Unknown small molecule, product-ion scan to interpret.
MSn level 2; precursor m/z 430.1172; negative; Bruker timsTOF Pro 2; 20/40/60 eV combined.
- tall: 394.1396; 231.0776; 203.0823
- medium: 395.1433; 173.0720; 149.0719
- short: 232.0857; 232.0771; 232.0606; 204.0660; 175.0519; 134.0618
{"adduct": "[M+Cl]-", "neutral_losses": "ClH (hydrogen chloride) to 394.1396", "formula": "C21H21N3O5", "smiles": "O=C(Nc1cnc2c(c1)COCC2)C1CC(=O)N(c2ccc3c(c2)OCCO3)C1"}
